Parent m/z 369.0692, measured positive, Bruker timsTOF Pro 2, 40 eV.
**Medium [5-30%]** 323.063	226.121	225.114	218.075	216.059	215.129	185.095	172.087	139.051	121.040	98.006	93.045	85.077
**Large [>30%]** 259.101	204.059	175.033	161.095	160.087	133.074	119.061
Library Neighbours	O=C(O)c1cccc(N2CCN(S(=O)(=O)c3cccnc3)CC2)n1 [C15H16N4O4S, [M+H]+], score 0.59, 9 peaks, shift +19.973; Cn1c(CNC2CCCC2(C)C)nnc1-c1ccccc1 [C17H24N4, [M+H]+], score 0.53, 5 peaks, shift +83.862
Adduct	[M+H]+
Formula	C14H16N4O4S2
Fragments	160.087 C9H10N3+, 139.051 C6H7N2O2+, 119.061 C7H7N2+
Smiles	Cc1nc(S(=O)(=O)N2CCN(c3cccc(C(=O)O)n3)CC2)cs1
